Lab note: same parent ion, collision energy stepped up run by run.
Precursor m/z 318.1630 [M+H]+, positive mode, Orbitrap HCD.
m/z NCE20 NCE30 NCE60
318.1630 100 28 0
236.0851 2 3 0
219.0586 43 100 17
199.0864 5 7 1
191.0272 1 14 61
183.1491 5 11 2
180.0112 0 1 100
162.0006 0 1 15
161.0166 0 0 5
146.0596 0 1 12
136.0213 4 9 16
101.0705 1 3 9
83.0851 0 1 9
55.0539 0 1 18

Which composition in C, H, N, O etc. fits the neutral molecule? C17H23N3OS. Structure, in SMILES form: O=C(NCCCNC1CCCCC1)c1nc2ccccc2s1.
